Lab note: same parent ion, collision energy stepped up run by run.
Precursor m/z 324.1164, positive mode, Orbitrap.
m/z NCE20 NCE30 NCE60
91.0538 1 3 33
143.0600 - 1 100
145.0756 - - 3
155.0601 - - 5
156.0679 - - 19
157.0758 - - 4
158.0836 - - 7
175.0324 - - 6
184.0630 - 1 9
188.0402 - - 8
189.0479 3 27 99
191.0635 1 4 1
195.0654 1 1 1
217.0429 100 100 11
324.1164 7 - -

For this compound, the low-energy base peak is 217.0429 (C11H9N2OS+) and the high-energy base peak is 143.0600 (C9H7N2+).
Question: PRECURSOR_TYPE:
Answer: [M+H]+
Question: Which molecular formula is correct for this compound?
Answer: C18H17N3OS
Question: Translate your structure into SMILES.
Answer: Cc1nc2ccccc2nc1SCC(=O)NCc1ccccc1
